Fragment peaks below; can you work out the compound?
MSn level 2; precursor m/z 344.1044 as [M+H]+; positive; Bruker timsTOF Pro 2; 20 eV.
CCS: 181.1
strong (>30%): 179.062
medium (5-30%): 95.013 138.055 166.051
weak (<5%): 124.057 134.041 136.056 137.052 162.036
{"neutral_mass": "343.0968", "precursor_ion": "C17H15FN3O4+", "fragments": "179.062 C9H8FN2O+; 138.055 C7H8NO2+; 95.013 C5H3O2+", "formula": "C17H14FN3O4", "rdbe": "12", "groups": "amide, benzene ring, furan, aryl fluoride", "smiles": "CC(NC(=O)c1ccoc1)C(=O)Nc1cc(-c2ccccc2F)no1"}
